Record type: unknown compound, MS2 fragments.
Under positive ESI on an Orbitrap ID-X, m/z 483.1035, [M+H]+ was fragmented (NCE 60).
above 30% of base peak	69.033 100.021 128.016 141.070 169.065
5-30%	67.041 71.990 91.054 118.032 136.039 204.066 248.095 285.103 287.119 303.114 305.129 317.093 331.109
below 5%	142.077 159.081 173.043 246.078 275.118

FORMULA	C24H22N2O5S2
GROUPS	carboxylic acid, amide, lactam, phenol, thioether, benzene ring
SMILES	CC(=Cc1ccccc1)C=C1SC(=S)N(CCCC(=O)Nc2ccc(C(=O)O)c(O)c2)C1=O
